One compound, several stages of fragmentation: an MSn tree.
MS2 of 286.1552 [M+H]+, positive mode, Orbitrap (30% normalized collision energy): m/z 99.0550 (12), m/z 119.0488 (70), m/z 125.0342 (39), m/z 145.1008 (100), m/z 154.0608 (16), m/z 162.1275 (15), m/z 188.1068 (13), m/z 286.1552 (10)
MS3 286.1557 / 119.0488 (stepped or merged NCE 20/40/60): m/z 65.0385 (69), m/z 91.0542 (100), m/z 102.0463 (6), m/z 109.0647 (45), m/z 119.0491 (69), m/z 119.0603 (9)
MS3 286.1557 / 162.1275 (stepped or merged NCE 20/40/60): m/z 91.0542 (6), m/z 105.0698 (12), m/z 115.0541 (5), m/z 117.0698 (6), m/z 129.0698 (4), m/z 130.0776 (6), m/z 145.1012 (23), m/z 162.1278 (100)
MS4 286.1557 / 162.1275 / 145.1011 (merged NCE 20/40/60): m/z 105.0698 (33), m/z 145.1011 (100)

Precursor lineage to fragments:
C16H20N3O2+, minus C5H4N2O2 gives C11H16N+, minus H3N gives C11H13+
FORMULA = C16H19N3O2
SMILES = Cc1cc(NC(=O)N2CCC(c3ccccc3C)C2)no1
